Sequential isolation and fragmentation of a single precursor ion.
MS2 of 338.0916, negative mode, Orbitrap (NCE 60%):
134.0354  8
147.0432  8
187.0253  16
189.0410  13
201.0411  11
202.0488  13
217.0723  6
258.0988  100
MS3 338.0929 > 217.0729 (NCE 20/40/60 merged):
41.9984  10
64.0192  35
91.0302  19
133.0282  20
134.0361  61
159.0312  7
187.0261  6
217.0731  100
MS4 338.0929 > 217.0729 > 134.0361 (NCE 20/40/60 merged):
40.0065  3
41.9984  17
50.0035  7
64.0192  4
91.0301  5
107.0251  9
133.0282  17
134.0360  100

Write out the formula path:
C13H16N5O4S- -(C3H7NO2S)-> C10H9N4O2- -(C4H5NO)-> C6H4N3O-
ADDUCT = [M-H]-
FORMULA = C13H17N5O4S
SMILES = O=C(c1cnc2[nH]c(=O)[nH]c2c1)N1CCN(S(C)(=O)=O)C(C)C1
